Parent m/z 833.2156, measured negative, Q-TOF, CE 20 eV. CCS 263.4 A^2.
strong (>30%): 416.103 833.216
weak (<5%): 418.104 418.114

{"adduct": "[2M-H]-", "neutral_mass": "417.1107", "formula": "C18H19N5O5S"}
